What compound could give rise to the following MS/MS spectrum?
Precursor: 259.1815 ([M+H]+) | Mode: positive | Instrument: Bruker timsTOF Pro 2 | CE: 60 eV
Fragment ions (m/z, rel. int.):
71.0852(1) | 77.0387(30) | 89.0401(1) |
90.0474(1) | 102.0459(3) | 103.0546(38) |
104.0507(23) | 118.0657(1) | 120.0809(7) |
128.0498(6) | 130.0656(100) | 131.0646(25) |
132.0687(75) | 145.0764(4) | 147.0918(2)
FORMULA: C16H22N2O
NAME: 3,3-dimethyl-N-(2-methyl-1H-indol-3-yl)pentanamide
SMILES: CCC(C)(C)CC(=O)Nc1c(C)[nH]c2ccccc12
